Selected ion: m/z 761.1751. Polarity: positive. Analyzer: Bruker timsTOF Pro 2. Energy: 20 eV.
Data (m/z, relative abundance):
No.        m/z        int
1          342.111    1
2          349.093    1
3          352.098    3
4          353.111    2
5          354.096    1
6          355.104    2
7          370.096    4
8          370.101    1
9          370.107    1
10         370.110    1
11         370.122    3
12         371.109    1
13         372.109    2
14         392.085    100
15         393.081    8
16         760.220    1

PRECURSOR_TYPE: [2M+Na]+. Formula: C16H14F3N3O4.
